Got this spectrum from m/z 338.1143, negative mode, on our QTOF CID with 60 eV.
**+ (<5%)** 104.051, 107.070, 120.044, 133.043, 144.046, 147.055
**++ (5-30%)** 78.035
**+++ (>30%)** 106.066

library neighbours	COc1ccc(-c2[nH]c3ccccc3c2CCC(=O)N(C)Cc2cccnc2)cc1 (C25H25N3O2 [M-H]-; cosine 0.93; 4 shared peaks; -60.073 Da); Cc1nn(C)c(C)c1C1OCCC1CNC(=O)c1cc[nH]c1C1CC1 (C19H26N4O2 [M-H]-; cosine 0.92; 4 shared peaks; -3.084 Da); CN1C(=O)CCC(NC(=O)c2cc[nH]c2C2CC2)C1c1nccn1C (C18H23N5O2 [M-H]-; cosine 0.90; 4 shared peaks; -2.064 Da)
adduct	[M-H]-
candidate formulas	C18H17N3O4 (-1.0 ppm), C12H23Cl2N5O2 (-3.8 ppm), C9H16F3N9S (+4.2 ppm), C11H14F5N7 (-4.4 ppm), C16H16F3N3O2 (+6.2 ppm); 63 CHNOPSFCl formulas within 10 ppm
formula	C18H17N3O4
fragments	106.066 C7H8N-; 78.035 C5H4N-
groups	carboxylic acid, amide, lactam, benzene ring, pyridine
smiles	Cc1ccc(N2CCC(NC(=O)c3ccc(C(=O)O)nc3)C2=O)cc1
name	5-{[1-(4-methylphenyl)-2-oxopyrrolidin-3-yl]carbamoyl}pyridine-2-carboxylic acid
